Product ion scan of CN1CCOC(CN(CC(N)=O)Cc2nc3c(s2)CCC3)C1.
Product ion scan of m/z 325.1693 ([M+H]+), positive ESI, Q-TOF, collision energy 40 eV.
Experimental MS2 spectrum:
major: 138.0377 | moderate: 97.0107 / 100.0758 / 140.0338 | minor: 101.0711 / 114.0917 / 188.1401
